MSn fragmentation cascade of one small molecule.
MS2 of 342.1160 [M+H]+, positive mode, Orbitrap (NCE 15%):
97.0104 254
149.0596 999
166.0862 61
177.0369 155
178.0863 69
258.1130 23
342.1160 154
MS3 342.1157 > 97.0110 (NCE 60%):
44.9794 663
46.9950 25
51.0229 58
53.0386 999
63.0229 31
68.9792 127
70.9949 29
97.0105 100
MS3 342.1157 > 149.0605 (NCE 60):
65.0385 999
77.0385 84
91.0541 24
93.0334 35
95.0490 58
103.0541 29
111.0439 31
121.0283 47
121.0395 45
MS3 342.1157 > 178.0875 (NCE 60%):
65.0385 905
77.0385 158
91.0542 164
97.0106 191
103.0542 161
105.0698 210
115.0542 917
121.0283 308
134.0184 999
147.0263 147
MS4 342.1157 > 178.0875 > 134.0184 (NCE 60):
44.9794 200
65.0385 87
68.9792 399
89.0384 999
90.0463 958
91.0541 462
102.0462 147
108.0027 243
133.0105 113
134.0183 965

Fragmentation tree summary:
C19H20NO3S+ -(C14H15NO3)-> C5H5S+
C19H20NO3S+ -(C10H11NOS)-> C9H9O2+
C19H20NO3S+ -(C9H8OS)-> C10H12NO2+
Q: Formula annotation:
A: C19H19NO3S
Q: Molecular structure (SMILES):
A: CCOc1ccccc1C(=O)N(Cc1ccoc1)Cc1cccs1
